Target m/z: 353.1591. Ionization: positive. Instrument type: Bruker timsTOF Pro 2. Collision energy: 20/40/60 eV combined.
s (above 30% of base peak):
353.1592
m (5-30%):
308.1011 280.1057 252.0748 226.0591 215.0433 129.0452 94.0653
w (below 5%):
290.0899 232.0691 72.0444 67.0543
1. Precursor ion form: [M+H]+
2. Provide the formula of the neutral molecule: C17H19F3N4O
3. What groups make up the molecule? amide; aniline nitrogen; benzene ring; piperidine; pyrimidine; trifluoromethyl
4. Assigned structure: CN(C)C(=O)C1CCN(c2nc(C(F)(F)F)nc3ccccc23)CC1
